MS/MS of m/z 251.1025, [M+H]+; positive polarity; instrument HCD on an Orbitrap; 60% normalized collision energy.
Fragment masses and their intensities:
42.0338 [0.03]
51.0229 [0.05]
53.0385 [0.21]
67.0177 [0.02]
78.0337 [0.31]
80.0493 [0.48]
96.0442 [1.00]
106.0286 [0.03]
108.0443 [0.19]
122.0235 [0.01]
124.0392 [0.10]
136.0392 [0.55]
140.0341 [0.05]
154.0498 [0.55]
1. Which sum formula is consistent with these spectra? C12H14N2O4
2. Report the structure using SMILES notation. COc1ncccc1C(=O)N1CCC(C(=O)O)C1
